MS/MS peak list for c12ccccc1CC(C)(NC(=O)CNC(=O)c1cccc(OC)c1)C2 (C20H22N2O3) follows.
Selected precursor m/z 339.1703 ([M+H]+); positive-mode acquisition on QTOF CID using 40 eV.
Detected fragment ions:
77.039 7 C6H5+
91.054 9 C7H7+
92.026 3 C6H4O+
107.049 16 C7H7O+
116.062 2 C9H8+
121.065 2
129.070 2 C10H9+
131.086 45 C10H11+
135.044 100 C8H7O2+
Ion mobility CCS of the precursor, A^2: 189.4
